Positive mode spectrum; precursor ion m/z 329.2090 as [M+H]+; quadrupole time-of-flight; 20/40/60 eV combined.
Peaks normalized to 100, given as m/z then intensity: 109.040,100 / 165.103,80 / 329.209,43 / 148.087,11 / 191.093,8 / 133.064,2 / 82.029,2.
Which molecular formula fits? C17H24N6O
Structural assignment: Cc1c(C(=O)N2CCCC2c2ccc(N)nn2)cnn1CC(C)C
Chemical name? 6-{1-[5-methyl-1-(2-methylpropyl)-1H-pyrazole-4-carbonyl]pyrrolidin-2-yl}pyridazin-3-amine
